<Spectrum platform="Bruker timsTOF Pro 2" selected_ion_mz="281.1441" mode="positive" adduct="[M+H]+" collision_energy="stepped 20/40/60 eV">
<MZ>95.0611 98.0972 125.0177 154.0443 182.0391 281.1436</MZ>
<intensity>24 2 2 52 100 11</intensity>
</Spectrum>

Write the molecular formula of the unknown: C13H20N4OS. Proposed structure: Cc1cc(N)nc(SCC(=O)N2CCCCCC2)n1. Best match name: 2-[(4-amino-6-methylpyrimidin-2-yl)sulfanyl]-1-(azepan-1-yl)ethan-1-one.
